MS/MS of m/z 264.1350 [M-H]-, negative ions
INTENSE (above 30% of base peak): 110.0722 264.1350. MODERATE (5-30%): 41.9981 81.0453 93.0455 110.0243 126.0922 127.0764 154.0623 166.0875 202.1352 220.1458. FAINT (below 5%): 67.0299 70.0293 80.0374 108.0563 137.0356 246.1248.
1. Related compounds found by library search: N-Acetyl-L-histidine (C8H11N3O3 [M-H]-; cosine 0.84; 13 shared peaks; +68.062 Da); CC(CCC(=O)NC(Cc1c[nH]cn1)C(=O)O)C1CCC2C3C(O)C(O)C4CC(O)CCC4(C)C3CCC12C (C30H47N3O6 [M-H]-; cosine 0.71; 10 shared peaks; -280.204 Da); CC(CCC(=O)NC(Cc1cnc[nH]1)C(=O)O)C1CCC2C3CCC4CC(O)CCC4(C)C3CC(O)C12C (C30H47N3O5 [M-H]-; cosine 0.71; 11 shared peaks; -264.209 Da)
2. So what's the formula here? C13H19N3O3
3. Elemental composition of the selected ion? C13H18N3O3-
4. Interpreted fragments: 220.1458 C12H18N3O-, 154.0623 C6H8N3O2-, 126.0922 C7H12NO-, 110.0722 C5H8N3-, 81.0453 C4H5N2-
5. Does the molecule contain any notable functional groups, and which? carboxylic acid; amide; imidazole
6. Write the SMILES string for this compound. CC1(C)CC(C(=O)NC(Cc2cnc[nH]2)C(=O)O)C1
7. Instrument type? Orbitrap ID-X
8. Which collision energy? stepped or merged NCE 20/30/45/60
